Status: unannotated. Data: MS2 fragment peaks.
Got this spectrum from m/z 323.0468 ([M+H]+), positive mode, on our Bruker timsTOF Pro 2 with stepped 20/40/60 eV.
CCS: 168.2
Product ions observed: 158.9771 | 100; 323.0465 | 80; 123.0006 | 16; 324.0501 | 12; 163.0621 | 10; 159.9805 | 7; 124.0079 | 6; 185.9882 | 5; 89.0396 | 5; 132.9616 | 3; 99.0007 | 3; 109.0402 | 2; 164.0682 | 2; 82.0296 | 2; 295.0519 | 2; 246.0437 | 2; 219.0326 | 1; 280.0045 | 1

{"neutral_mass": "322.0388", "precursor_ion": "C14H13Cl2N4O+", "fragments": "185.9882 C8H6Cl2N+; 163.0621 C7H7N4O+; 158.9771 C7H5Cl2+; 124.0079 C7H5Cl+; 123.0006 C7H4Cl+", "formula": "C14H12Cl2N4O", "rdbe": "10", "groups": "aniline nitrogen; benzene ring; pyrimidine; aryl chloride", "smiles": "o1nc(C)c2c(N(C)Cc3cccc(Cl)c3Cl)ncnc12"}
